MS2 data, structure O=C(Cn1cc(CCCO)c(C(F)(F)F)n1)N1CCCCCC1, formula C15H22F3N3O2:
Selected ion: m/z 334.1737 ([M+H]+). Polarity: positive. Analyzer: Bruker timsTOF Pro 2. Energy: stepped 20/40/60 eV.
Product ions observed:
- dominant: 98.0972, 334.1738
- intermediate: 112.1130, 140.1076, 163.0492, 189.0646, 207.0750, 266.1310, 274.1553, 288.1327, 294.1618, 316.1638
- minor: 126.0918, 141.0268, 161.0331
CCS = 177.4
